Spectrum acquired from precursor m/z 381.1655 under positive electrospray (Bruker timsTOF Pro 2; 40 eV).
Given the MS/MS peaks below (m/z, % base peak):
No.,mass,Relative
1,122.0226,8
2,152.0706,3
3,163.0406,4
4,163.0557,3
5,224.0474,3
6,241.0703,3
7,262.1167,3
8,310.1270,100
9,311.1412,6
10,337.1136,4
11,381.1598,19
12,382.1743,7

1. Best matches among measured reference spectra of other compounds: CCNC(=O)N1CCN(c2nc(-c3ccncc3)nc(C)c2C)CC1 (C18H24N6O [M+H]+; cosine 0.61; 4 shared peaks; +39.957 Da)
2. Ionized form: [M+Na]+
3. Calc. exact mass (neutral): 358.1753
4. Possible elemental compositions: C14H23FN6O4 (-0.6 ppm), C17H22N6O3 (+2.6 ppm), C17H30N2O2S2 (+3.9 ppm), C22H30S2 (-7.3 ppm); 62 CHNOPSFCl formulas within 10 ppm
5. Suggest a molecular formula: C17H22N6O3
6. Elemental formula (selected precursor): C17H22N6NaO3+
7. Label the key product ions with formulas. 337.1136 C15H16N5NaO3+, 310.1270 C14H17N5NaO2+, 122.0226 C6H4NO2+
8. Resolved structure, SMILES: CCNC(=O)N1CCC(NC(=O)CCc2nc(-c3ccccn3)no2)C1
